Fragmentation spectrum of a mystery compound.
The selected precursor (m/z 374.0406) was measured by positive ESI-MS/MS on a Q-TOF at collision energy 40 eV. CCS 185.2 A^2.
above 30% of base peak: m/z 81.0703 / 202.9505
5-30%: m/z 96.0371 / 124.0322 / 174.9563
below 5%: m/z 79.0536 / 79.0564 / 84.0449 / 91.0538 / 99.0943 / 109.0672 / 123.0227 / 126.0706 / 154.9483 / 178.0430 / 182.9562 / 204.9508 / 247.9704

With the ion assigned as [M+H]+, the free molecule has mass 374.0406 - 1.0073 = 373.0333.
Allowing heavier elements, C15H17BrFNO4 fits at +2.2 ppm (RDBE 7).
Working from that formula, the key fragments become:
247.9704 C11H7BrNO+, loss of C4H11FO3
202.9505 C7H5BrFO+, loss of C8H13NO3
174.9563 C6H5BrF+, loss of C9H13NO4
124.0322 C7H5FO+, loss of C8H13BrNO3
96.0371 C6H5F+, loss of C9H13BrNO4
81.0703 C6H9+, loss of C9H9BrFNO4
79.0536 C6H7+, loss of C9H11BrFNO4
Parts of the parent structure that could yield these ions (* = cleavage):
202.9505 *COc1ccc(Br)cc1F
174.9563 *c1ccc(Br)cc1F
124.0322 *COc1ccc(*)cc1F
96.0371 *c1ccc(*)c(F)c1
It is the C15H17BrFNO4 compound drawn as O=C(COc1ccc(Br)cc1F)NC1CCC(C(=O)O)CC1.
